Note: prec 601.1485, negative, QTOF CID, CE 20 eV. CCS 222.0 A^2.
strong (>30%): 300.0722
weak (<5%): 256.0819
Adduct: [2M-H]-
Formula: C13H16FNO4S
Groups: carboxylic acid; sulfonamide; benzene ring; pyrrolidine; aryl fluoride
Smiles: Fc1ccc(S(=O)(=O)N2CCC(C)(C(=O)O)C2)cc1C
